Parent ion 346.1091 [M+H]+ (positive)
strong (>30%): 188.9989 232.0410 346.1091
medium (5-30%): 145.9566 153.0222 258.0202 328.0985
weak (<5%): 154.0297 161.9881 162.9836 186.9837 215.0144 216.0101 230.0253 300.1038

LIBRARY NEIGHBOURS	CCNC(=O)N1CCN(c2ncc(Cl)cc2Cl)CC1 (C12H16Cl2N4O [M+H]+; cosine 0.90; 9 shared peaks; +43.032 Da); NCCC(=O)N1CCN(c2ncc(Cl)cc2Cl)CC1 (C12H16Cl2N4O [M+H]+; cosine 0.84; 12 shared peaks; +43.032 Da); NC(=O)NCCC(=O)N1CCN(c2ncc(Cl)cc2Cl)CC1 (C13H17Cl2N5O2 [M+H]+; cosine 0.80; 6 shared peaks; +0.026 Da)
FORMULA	C15H21Cl2N3O2
PRECURSOR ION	C15H22Cl2N3O2+
FRAGMENTS	328.0985 C15H20Cl2N3O+, 258.0202 C10H10Cl2N3O+, 232.0410 C9H12Cl2N3+, 188.9989 C7H7Cl2N2+, 153.0222 C7H6ClN2+
SMILES	CCCCC(O)C(=O)N1CCN(c2ncc(Cl)cc2Cl)CC1
INSTRUMENT	Bruker timsTOF Pro 2
COLLISION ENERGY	20/40/60 eV combined
CCS	183.2
